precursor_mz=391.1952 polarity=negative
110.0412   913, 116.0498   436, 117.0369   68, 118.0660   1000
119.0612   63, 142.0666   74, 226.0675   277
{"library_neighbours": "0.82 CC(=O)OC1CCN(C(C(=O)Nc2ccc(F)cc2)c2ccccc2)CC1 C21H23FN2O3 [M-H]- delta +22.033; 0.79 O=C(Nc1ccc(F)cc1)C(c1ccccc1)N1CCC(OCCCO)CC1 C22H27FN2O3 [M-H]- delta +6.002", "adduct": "[M-H]-", "formula": "C23H25FN4O", "precursor_ion": "C23H24FN4O-", "smiles": "Cn1nccc1C1CCN(C(C(=O)Nc2ccc(F)cc2)c2ccccc2)CC1", "instrument": "Bruker timsTOF Pro 2", "collision_energy": "60 eV", "ccs": "204.9"}
